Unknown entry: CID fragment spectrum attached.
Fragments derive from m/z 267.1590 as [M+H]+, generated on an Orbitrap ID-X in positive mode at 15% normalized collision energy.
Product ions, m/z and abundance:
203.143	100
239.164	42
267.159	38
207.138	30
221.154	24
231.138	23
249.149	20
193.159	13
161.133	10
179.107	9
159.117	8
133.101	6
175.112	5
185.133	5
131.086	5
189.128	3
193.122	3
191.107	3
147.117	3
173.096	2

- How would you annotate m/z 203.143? C14H19O+
- What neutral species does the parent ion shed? H2O (water) to 249.149, CO (carbon monoxide) to 239.164, H4O2 (two waters) to 231.138, CH2O2 (formic acid (or H2O + CO)) to 221.154
- Give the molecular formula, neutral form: C15H22O4
- double_bond_equivalents: 5
- NPClassifier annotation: Terpenoids; Sesquiterpenoids
- Annotated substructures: lactone
- Which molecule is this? Deoxyartemisinin
- Annotation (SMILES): CC1CCC2C(C)C(=O)OC3OC4(C)CCC1C32O4
- Most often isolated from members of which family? Asteraceae
